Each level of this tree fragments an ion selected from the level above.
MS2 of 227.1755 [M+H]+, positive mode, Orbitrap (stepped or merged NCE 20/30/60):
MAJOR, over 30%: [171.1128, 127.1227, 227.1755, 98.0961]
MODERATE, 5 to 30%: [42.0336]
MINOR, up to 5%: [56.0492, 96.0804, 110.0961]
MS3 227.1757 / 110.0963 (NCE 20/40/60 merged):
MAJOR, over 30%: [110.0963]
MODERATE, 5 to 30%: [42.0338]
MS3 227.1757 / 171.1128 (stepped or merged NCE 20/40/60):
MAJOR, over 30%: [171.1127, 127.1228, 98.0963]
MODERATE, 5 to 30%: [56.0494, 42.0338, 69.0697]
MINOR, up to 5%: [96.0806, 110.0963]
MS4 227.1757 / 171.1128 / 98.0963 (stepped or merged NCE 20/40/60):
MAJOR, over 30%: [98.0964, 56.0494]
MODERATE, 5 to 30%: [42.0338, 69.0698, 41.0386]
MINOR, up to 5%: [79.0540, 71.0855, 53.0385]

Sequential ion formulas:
C12H23N2O2+, minus C5H11NO2 gives C7H12N+
C12H23N2O2+, minus C4H8 gives C8H15N2O2+, minus C2H3NO2 gives C6H12N+
1. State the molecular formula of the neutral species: C12H22N2O2
2. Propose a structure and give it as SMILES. O=C(OC(C)(C)C)N1CC2(CCNCC2)C1
